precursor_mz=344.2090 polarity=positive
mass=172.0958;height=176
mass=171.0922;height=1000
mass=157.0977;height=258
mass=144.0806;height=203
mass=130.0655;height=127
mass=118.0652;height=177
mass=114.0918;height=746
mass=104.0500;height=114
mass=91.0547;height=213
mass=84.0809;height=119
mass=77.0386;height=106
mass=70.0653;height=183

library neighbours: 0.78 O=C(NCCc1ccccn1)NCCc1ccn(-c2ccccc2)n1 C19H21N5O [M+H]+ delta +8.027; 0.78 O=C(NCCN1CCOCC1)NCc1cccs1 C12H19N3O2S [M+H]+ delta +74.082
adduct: [M+H]+
candidate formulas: C18H25N5O2 (+2.6 ppm), C17H29NO6 (+6.5 ppm), C12H30ClN5O4 (+9.0 ppm); 28 CHNOPSFCl formulas within 10 ppm
formula: C18H25N5O2
smiles: O=C(NCCc1ccn(-c2ccccc2)n1)NCCN1CCOCC1
instrument: Bruker timsTOF Pro 2
collision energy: 60 eV
ccs: 180.6
